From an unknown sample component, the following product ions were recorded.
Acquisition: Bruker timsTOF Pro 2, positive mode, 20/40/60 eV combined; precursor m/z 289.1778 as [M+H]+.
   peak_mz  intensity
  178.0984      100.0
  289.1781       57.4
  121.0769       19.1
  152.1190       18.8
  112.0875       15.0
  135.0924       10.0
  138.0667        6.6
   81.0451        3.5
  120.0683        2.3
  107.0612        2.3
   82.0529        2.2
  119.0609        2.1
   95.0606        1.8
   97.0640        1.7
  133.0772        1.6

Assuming [M+H]+, what neutral mass results? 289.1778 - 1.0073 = 288.1705 Da.
Within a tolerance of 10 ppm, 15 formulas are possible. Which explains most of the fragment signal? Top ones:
C16H23F3O +1.5 ppm, 67%
C14H20N6O +2.3 ppm, 100%
C18H24O3 -7.0 ppm, 64%
Flag: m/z 121.0769 has no C16H23F3O-derived formula; C14H20N6O gives C7H9N2+.
C14H20N6O explains the most fragment signal, so it is taken as the formula (+2.3 ppm, 8 rings plus double bonds).
Fragment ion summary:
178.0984 C9H12N3O+, loss of C5H9N3
152.1190 C8H14N3+, loss of C6H7N3O
138.0667 C6H8N3O+, loss of C8H13N3
135.0924 C8H11N2+, loss of C6H10N4O
121.0769 C7H9N2+, loss of C7H12N4O
112.0875 C5H10N3+, loss of C9H11N3O
81.0451 C4H5N2+, loss of C10H16N4O
Putative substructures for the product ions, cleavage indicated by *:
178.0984 *C(=O)NCC1CCn2ccnc2C1
152.1190 *NCC1CCn2ccnc2C1
138.0667 *C(=O)Nc1cc(C)n(C)n1
135.0924 *CC1CCn2ccnc2C1
These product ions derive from Cc1cc(NC(=O)NCC2CCn3ccnc3C2)nn1C, molecular formula C14H20N6O.
